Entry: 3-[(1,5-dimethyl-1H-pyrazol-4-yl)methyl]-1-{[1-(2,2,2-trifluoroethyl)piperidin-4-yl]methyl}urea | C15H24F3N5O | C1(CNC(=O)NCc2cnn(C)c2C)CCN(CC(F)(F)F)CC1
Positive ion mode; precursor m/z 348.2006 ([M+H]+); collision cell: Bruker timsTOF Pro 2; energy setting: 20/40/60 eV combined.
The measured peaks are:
97.077 778 C5H9N2+
109.077 999
126.053 27 C4H7F3N+
126.103 31 C6H12N3+
180.101 103 C8H13F3N+
223.106 226 C9H14F3N2O+
252.133 38 C10H17F3N3O+
348.201 26 C15H25F3N5O+
Collision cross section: 173.9
